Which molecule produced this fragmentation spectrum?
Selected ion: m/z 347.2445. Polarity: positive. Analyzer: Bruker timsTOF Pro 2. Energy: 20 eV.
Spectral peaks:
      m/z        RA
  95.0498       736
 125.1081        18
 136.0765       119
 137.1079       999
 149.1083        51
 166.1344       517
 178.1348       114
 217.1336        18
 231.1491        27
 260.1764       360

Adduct [M+H]+ -> M = 347.2445 - 1.0073 = 346.2372 Da
Of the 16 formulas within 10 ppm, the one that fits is C19H30N4O2 (+1.0 ppm, RDBE 7).
Can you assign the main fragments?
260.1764 C15H22N3O+, loss of morpholine (C4H9NO)
178.1348 C10H16N3+, loss of C9H15NO2
166.1344 C9H16N3+, loss of C10H15NO2
149.1083 C9H13N2+, loss of C10H18N2O2
137.1079 C8H13N2+, loss of C11H18N2O2
136.0765 C8H10NO+, loss of C11H21N3O
95.0498 C6H7O+, loss of C13H24N4O
Annotation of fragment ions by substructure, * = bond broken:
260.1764 *C(CNCc1cn(C)nc1C(C)C)c1ccc(C)o1
178.1348 *C(*)CNCc1cn(C)nc1C(C)C
166.1344 *CNCc1cn(C)nc1C(C)C
137.1079 *Cc1cn(C)nc1C(C)C
Name: {[1-methyl-3-(propan-2-yl)-1H-pyrazol-4-yl]methyl}[2-(5-methylfuran-2-yl)-2-(morpholin-4-yl)ethyl]amine; Formula: C19H30N4O2; SMILES: Cc1ccc(C(CNCc2cn(C)nc2C(C)C)N2CCOCC2)o1
